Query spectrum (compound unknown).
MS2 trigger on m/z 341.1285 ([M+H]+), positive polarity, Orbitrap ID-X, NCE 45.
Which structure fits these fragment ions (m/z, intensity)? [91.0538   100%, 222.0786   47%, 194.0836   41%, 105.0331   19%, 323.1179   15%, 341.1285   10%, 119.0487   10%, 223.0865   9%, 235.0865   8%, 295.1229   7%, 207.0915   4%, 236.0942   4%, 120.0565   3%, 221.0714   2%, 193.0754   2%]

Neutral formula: C22H16N2O2. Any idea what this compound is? 1-phenyl-2-(3-quinoxalin-2-ylphenoxy)ethanone. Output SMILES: O=C(COc1cccc(-c2cnc3ccccc3n2)c1)c1ccccc1.
